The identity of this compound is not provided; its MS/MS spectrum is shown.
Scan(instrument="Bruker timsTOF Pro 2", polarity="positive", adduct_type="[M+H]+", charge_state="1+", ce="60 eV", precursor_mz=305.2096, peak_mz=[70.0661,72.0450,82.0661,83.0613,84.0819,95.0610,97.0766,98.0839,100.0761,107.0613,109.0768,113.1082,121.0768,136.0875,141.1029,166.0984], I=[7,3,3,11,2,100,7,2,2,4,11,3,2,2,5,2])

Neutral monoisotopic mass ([M+H]+): 305.2096 - 1.0073 = 304.2023 Da
Tolerance 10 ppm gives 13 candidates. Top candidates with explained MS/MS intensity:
C12H25FN6O2 +0.1 ppm, 92%
C13H29N4O2P -1.6 ppm, 92%
C15H24N6O +3.8 ppm, 99%
C15H24N6O (+3.8 ppm, RDBE 7) gives the best fit to the product ions.
The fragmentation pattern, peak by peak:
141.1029 C7H13N2O+, loss of C8H12N4
113.1082 C6H13N2+, loss of C9H12N4O
109.0768 C6H9N2+, loss of C9H16N4O
107.0613 C6H7N2+, loss of C9H18N4O
97.0766 C5H9N2+, loss of C10H16N4O
95.0610 C5H7N2+, loss of C10H18N4O
83.0613 C4H7N2+, loss of C11H18N4O
70.0661 C4H8N+, loss of C11H17N5O
Pieces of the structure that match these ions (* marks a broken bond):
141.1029 *CN1CCN(C*)CC(O)C1
Record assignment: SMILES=Cn1ccnc1CN1CCN(Cc2nccn2C)CC(O)C1; formula=C15H24N6O
